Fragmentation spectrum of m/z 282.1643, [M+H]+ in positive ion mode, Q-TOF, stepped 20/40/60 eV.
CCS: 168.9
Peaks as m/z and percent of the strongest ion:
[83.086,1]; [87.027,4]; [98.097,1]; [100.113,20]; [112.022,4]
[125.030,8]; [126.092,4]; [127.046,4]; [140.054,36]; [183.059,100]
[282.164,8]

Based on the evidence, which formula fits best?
C14H23N3OS
Propose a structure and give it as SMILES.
CCc1cnc(CCNC(=O)N2CCCCCC2)s1
